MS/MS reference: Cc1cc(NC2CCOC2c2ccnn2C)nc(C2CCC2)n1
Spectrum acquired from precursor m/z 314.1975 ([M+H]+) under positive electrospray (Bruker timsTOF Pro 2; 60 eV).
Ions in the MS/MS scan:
[83.060 25] "C4H7N2+"
[94.065 15]
[95.060 99] "C5H7N2+"
[109.040 19] "C5H5N2O+"
[119.061 42] "C7H7N2+"
[121.076 32] "C7H9N2+"
[123.056 22] "C6H7N2O+"
[123.092 14] "C7H11N2+"
[133.076 17] "C8H9N2+"
[135.092 14] "C8H11N2+"
[136.088 100] "C7H10N3+"
[147.080 17]
[148.089 14] "C8H10N3+"
[160.087 17] "C9H10N3+"
[162.102 17] "C9H12N3+"
[174.104 23] "C10H12N3+"
[186.103 16] "C11H12N3+"
[200.107 16]
[215.129 15]
